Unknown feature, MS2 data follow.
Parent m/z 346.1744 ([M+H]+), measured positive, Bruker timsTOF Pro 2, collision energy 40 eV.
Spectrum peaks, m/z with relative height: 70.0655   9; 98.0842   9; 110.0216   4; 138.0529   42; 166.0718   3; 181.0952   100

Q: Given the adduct [M+H]+, what is the neutral mass? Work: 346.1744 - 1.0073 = 345.1671 Da.
48 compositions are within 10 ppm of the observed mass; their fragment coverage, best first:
C9H22F3N9S +0.1 ppm, 100%
C16H22F3N3O2 +2.1 ppm, 100%
C14H19N9O2 +2.8 ppm, 100%
C13H23N5O6 +6.6 ppm, 100%
C11H20F5N7 -8.4 ppm, 100%
C16H22F3N3O2 and C14H19N9O2 tie on the fragments. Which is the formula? C16H22F3N3O2 (+2.1 ppm, RDBE 6).
Taking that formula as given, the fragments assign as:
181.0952 C7H12F3N2+, loss of C9H11NO2
166.0718 C6H9F3N2+, loss of C10H14NO2
138.0529 C5H7F3N+, loss of C11H16N2O2
110.0216 C3H3F3N+, loss of C13H20N2O2
98.0842 C5H10N2+, loss of C11H13F3NO2
70.0655 C4H8N+, loss of C12H15F3N2O2
Possible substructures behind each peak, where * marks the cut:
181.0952 *CN1CCN(CC(F)(F)F)CC1
166.0718 *N1CCN(CC(F)(F)F)CC1
These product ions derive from COc1ccccc1NC(=O)CCN1CCN(CC(F)(F)F)CC1, molecular formula C16H22F3N3O2.
